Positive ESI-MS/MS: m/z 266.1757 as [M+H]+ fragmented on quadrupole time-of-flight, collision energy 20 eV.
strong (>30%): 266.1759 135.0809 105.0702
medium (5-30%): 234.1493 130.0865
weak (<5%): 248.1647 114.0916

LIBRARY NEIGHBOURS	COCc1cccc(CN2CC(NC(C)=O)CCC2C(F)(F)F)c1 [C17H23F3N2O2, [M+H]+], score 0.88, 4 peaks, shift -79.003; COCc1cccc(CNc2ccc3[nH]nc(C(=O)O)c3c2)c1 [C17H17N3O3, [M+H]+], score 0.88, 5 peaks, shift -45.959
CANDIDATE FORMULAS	C8H23N7OS (-0.2 ppm), C12H24FNO4 (-1.9 ppm), C15H23NO3 (+2.4 ppm), C9H24N5O2P (+6.3 ppm), C8H20FN7O2 (+8.2 ppm); 8 CHNOPSFCl formulas within 10 ppm
FORMULA	C15H23NO3
NAME	[(2S,4S)-4-methoxy-1-{[3-(methoxymethyl)phenyl]methyl}pyrrolidin-2-yl]methanol
SMILES	COCc1cccc(CN2CC(OC)CC2CO)c1
